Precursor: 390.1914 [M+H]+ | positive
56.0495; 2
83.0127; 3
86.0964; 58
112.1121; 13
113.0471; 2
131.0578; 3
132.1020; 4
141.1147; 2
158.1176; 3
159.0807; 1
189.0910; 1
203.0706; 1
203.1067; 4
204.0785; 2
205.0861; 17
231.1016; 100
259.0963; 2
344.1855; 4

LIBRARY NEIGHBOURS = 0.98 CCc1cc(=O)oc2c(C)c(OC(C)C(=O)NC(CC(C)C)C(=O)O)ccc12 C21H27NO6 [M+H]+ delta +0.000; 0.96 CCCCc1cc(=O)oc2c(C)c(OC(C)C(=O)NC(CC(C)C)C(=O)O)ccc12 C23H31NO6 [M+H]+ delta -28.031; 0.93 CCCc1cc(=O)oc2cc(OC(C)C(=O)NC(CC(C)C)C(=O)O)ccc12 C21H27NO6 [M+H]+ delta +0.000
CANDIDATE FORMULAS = C21H27NO6 (+0.7 ppm), C11H28FN7O5S (-4.0 ppm), C22H28FNO2S (+4.2 ppm), C14H24FN7O5 (+4.7 ppm); 36 CHNOPSFCl formulas within 5 ppm
FORMULA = C21H27NO6
NEUTRAL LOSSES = CH2O2 (formic acid (or H2O + CO)) to 344.1855
CLASS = Carboxylic acids and derivatives
SMILES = Cc1c(C)c2ccc(OC(C)C(=O)NC(CC(C)C)C(=O)O)c(C)c2oc1=O
INSTRUMENT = Orbitrap ID-X
COLLISION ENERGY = NCE 30%
